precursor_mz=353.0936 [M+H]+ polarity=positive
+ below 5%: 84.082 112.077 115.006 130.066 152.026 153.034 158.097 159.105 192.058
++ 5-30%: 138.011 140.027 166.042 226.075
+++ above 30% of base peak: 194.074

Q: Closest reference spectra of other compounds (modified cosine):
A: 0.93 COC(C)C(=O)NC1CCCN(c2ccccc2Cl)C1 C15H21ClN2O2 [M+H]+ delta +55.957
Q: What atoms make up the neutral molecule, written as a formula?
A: C16H18Cl2N4O
Q: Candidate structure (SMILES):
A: O=C(Cn1cc(Cl)cn1)NC1CCCN(c2ccccc2Cl)C1
Q: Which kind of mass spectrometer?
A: Bruker timsTOF Pro 2
Q: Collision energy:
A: 40 eV
Q: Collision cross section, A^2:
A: 179.6
